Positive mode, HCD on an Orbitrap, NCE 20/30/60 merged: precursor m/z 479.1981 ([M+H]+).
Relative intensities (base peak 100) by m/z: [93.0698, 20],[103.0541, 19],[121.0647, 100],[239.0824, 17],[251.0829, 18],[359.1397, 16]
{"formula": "C30H26N2O4", "smiles": "O=C1c2ccccc2C(=O)c2c(NCCc3ccc(O)cc3)ccc(NCCc3ccc(O)cc3)c21"}
